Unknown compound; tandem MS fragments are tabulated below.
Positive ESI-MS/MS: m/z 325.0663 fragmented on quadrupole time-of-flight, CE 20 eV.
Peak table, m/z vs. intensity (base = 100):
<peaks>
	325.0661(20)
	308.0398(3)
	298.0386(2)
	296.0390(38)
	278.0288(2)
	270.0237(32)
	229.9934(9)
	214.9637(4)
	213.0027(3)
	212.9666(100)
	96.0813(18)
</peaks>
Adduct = [M+H]+
Formula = C13H17BrN4O
Rdbe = 7
Smiles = NC1CC12CC(NC(=O)c1nn3c(c1Br)CCC3)C2
